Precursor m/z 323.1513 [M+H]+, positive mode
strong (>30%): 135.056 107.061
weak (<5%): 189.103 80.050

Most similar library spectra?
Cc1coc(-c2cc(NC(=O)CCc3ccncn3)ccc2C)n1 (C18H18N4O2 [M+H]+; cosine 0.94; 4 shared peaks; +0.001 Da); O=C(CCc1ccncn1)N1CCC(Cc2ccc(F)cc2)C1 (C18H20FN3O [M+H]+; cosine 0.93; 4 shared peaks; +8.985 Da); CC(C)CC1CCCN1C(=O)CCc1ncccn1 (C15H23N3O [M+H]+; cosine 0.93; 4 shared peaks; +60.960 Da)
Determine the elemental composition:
C18H18N4O2
MS2 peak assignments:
135.056 C7H7N2O+; 107.061 C6H7N2+
Which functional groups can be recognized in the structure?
amide, nitrile, benzene ring, morpholine, pyrimidine
What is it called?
3-{4-[3-(pyrimidin-4-yl)propanoyl]morpholin-2-yl}benzonitrile
Structure, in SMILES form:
N#Cc1cccc(C2CN(C(=O)CCc3ccncn3)CCO2)c1
Instrument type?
Bruker timsTOF Pro 2
Energy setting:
40 eV
Collision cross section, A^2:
169.8
